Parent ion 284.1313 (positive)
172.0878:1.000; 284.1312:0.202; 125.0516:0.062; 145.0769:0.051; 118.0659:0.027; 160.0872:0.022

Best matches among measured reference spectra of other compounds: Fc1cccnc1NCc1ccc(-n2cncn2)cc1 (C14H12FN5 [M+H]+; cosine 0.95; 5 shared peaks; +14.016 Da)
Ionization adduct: [M+H]+
Neutral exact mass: 283.1233
Possible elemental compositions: C12H23F2NS2 (+0.1 ppm), C15H14FN5 (+2.5 ppm), C7H18FN7O2S (+4.8 ppm); 21 CHNOPSFCl formulas within 10 ppm
Q: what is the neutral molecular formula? C15H14FN5
Major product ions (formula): 172.0878 C10H10N3+, 125.0516 C6H6FN2+
Resolved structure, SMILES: c1ncnn1-c1ccc(CNc2ccc(F)cn2)cc1C
Which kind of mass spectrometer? Bruker timsTOF Pro 2
Collision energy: 20 eV
CCS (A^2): 167.6
